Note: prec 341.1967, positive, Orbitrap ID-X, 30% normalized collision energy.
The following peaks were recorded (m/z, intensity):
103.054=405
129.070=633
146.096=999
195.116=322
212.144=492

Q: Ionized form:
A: [M+H]+
Q: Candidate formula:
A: C19H24N4O2
Q: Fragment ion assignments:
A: 146.096 C10H12N+; 103.054 C8H7+
Q: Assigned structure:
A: O=C(NC1CC1)C(c1ccccc1)n1cc(C2(O)CCCCC2)nn1
